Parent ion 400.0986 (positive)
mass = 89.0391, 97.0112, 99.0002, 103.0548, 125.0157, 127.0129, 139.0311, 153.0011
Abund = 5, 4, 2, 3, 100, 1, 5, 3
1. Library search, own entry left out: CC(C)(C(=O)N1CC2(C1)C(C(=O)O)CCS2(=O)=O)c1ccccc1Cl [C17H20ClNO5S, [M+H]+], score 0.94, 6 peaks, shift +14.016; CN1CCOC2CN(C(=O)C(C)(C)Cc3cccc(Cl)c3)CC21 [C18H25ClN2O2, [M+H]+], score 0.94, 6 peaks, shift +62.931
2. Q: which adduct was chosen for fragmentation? [M+H]+
3. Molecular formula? C18H22ClNO5S
4. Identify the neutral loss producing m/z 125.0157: C11H17NO5S
5. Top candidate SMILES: CC(C)(Cc1cccc(Cl)c1)C(=O)N1CC2(C1)C(C(=O)O)CCS2(=O)=O
6. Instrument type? Bruker timsTOF Pro 2
7. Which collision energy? 60 eV
8. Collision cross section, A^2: 186.1
